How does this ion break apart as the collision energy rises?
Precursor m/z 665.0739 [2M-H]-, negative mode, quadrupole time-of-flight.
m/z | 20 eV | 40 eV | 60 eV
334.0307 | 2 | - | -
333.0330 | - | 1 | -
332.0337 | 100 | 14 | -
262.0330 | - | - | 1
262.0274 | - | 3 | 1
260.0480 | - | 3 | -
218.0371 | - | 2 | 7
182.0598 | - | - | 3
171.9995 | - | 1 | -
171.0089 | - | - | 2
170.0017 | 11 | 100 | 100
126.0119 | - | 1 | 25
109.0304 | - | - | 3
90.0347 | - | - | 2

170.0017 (C7H5ClNO2-) becomes the base peak at high energy, while 332.0337 (C16H11ClNO5-) holds that role at low energy.
Assign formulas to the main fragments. 332.0337 C16H11ClNO5-, 170.0017 C7H5ClNO2-, 126.0119 C6H5ClN-
Formula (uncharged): C16H12ClNO5
Translate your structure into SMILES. O=C(O)c1cc(Cl)cc(NC(=O)C2COc3ccccc3O2)c1
Give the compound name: 3-chloro-5-(2,3-dihydro-1,4-benzodioxine-2-amido)benzoic acid
